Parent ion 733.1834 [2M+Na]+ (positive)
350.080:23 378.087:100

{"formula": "C16H16F3N3OS", "smiles": "s1nnc(C)c1C(=O)NC1CCCC1c1ccccc1C(F)(F)F", "instrument": "Bruker timsTOF Pro 2", "collision_energy": "20 eV", "ccs": "243.2"}
